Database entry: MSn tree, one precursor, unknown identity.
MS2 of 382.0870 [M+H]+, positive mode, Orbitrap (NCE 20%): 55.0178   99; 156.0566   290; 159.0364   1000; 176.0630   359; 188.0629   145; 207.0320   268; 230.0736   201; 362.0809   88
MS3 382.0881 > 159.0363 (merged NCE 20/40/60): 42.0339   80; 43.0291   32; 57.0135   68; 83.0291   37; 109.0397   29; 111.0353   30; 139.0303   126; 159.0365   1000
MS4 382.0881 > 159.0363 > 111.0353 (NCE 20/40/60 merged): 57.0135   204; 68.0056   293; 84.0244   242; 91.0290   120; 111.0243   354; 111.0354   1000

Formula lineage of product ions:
C16H15ClF2N5O2+ -(C10H10ClN3O)-> C6H5F2N2O+ -(CHFO)-> C5H4FN2+
Candidate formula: C16H14ClF2N5O2. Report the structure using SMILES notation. Cn1cc(C(=O)NCCc2nc(-c3ccc(Cl)cc3)no2)c(C(F)F)n1.
